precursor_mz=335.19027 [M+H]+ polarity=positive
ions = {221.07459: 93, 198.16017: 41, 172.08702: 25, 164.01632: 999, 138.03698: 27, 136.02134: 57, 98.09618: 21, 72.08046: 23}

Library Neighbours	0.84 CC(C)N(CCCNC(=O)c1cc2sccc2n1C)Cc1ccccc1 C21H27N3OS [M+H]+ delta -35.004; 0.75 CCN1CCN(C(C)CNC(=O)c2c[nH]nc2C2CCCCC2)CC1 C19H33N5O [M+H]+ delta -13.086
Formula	C17H26N4OS
Fragments	221.07459 C11H13N2OS+; 198.16017 C10H20N3O+; 164.01632 C8H6NOS+; 136.02134 C7H6NS+
Rdbe	7
Smiles	CCN1CCN(CCCNC(=O)c2cc3sccc3n2C)CC1
Instrument	Orbitrap ID-X
Collision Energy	60% (normalized)
